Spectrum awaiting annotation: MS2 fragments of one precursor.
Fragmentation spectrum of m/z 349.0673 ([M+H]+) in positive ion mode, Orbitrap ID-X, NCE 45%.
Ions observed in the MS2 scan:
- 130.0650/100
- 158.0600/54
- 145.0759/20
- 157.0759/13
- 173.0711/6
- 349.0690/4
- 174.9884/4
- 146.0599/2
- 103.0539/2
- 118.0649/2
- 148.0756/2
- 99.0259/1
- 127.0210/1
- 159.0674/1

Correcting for [M+H]+, the parent compound comes out at 349.0673 - 1.0073 = 348.0600 Da.
formula_candidates=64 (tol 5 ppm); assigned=C16H16N2O3S2; error=-0.6 ppm; rdbe=10
Annotated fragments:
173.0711 C10H9N2O+, loss of C6H8O2S2
158.0600 C10H8NO+, loss of C6H9NO2S2
157.0759 C10H9N2+, loss of C6H8O3S2
145.0759 C9H9N2+, loss of C7H8O3S2
130.0650 C9H8N+, loss of C7H9NO3S2
Fragment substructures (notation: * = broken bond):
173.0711 *NCc1cccnc1-c1ccco1
158.0600 *Cc1cccnc1-c1ccco1
Structure: CCc1ccc(S(=O)(=O)NCc2cccnc2-c2ccco2)s1 (C16H16N2O3S2).
